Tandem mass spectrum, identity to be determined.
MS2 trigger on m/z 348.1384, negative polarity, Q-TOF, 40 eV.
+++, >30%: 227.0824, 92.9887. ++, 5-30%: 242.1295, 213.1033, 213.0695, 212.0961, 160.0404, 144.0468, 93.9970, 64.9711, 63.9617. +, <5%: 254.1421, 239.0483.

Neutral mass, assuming [M-H]-: 348.1384 + 1.0073 = 349.1457 Da.
Candidate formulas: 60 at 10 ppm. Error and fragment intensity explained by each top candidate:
C17H23N3O3S -1.0 ppm, 100%
C11H24N7O2PS +2.0 ppm, 100%
C10H20FN9O2S +3.5 ppm, 100%
C18H24NO4P +4.0 ppm, 94%
C15H28NO4PS -5.7 ppm, 90%
Candidate C17H23N3O3S preferred (-1.0 ppm, RDBE 8); candidates such as C11H24N7O2PS achieve the same coverage only with more heteroatom kinds.
The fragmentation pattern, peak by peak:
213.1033 C13H13N2O-, loss of C4H9NO2S
213.0695 C9H13N2O2S-, loss of C8H9NO
212.0961 C13H12N2O-, loss of C4H10NO2S
144.0468 C9H6NO-, loss of C8H16N2O2S
93.9970 CH4NO2S-, loss of C16H18N2O
92.9887 CH3NO2S-, loss of C16H19N2O
63.9617 O2S-, loss of C17H22N3O
Suggested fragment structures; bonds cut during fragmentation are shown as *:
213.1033 *Cc1cccc(CNC(=O)c2cccn2*)c1
213.0695 *NCc1cccc(CS(=O)(=O)NC)c1
212.0961 *Cc1cccc(CNC(=O)c2cccn2*)c1
144.0468 *Cc1cccc(CNC(*)=O)c1
Everything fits N-({3-[(methylsulfamoyl)methyl]phenyl}methyl)-1-(propan-2-yl)-1H-pyrrole-2-carboxamide, C17H23N3O3S, SMILES CNS(=O)(=O)Cc1cccc(CNC(=O)c2cccn2C(C)C)c1.
